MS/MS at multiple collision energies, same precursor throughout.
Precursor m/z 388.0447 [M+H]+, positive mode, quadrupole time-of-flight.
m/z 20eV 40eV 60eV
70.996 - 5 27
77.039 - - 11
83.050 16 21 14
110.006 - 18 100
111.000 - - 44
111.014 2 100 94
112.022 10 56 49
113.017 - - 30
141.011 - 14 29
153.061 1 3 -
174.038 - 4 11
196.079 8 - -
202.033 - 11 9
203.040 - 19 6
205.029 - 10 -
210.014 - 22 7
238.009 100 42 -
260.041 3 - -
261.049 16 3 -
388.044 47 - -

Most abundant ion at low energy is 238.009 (C11H9ClNOS+); at high energy it is 110.006 (C5H4NS+).
Formula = C16H18ClNO4S2
Smiles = O(Cc1nc(CS(=O)(=O)CC2CCOC2)cs1)c1ccc(Cl)cc1
